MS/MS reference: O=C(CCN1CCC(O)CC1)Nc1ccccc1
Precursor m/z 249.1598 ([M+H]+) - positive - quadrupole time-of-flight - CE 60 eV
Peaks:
-----
70.066 | 10 "C4H8N+"
71.050 | 26 "C4H7O+"
77.037 | 2
77.039 | 5 "C6H5+"
84.081 | 8 "C5H10N+"
92.050 | 7 "C6H6N+"
94.066 | 2 "C6H8N+"
96.081 | 17 "C6H10N+"
114.091 | 100 "C6H12NO+"
-----
Collision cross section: 161.6
